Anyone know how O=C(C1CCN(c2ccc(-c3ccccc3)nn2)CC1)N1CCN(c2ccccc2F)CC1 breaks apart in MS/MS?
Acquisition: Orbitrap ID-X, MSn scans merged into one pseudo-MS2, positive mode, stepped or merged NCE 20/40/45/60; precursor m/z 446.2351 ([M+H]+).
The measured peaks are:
77.038:17 = C6H5+, 95.049:11 = C6H7O+, 104.049:3 = C7H6N+, 105.045:4 = C6H5N2+
115.054:3 = C9H7+, 138.071:4 = C8H9FN+, 155.060:14 = C10H7N2+, 156.068:4
157.076:5 = C10H9N2+, 172.087:3 = C10H10N3+, 181.114:5 = C10H14FN2+, 184.087:73 = C11H10N3+
210.103:9 = C13H12N3+, 236.118:4 = C15H14N3+, 237.126:4, 238.098:3 = C14H12N3O+
238.134:100 = C15H16N3+, 248.118:4 = C16H14N3+, 266.129:85 = C16H16N3O+, 446.235:51 = C26H29FN5O+
